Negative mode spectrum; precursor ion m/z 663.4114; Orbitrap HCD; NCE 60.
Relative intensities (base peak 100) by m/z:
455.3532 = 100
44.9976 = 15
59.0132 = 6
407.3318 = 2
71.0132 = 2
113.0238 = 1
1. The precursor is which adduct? [M+HCOO]-
2. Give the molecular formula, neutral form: C36H58O8
3. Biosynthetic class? Terpenoids / Triterpenoids / Oleanane triterpenoids
4. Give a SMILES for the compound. C12CC=C3C4CC(C)(C)CCC4(C(=O)OC4OC(CO)C(O)C(O)C4O)CCC3(C)C1(C)CCC1C(C)(C)C(O)CCC12C
